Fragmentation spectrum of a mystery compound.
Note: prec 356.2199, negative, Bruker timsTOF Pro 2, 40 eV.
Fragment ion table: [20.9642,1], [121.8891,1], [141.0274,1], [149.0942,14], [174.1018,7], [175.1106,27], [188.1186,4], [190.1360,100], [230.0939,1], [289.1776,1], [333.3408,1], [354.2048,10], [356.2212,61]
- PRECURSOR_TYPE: [M-H]-
- Mass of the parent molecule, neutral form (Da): 357.2277
- Which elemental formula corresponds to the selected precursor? C18H26N7O-
- Major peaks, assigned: 190.1360 C11H16N3-, 188.1186 C11H14N3-, 174.1018 C10H12N3-
- Peak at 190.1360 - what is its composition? C11H16N3-
- Top-ranked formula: C18H27N7O
- Double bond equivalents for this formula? 9
- Which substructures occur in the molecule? amide; pyrrolidine
- Which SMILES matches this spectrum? CCn1nc(C)c(C(=O)N2CC(c3nc(C(C)C)n[nH]3)C(C3CC3)C2)n1
